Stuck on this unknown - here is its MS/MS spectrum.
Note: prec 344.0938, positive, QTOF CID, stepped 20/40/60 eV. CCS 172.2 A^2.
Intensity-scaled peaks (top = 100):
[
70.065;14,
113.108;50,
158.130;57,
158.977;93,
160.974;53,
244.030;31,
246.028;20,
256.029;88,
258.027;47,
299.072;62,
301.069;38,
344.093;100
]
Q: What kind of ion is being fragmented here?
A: [M+H]+
Q: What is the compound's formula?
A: C15H19Cl2N3O2
Q: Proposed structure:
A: NC(=O)CN1CCCN(C(=O)Cc2ccc(Cl)c(Cl)c2)CC1
